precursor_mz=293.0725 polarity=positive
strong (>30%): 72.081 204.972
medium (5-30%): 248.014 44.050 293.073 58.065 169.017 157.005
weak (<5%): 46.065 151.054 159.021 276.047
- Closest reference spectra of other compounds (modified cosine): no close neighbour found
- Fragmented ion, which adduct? [M+H]+
- Candidate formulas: C9H11ClF2N6O (+0.4 ppm), C10H9FN8S (-0.9 ppm), C8H11F2N6O2P (+1.1 ppm), C11H17ClN2O3S (+1.3 ppm), C7H18FN2O5PS (-2.0 ppm); 30 CHNOPSFCl formulas within 5 ppm
- Neutral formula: C11H17ClN2O3S
- Which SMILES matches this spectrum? CCNCCNS(=O)(=O)c1ccc(OC)c(Cl)c1
- Instrument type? Orbitrap ID-X
- CE: 30% (normalized)
